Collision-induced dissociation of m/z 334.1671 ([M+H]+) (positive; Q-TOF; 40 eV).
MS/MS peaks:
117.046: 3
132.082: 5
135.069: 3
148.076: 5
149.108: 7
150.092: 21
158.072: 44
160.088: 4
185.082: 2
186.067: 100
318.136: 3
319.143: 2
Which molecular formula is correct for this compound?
C19H19N5O
Give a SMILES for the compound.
Cc1nnc(-c2ccc(C(=O)Nc3ccc4c(c3)N(C)CC4)cc2)[nH]1
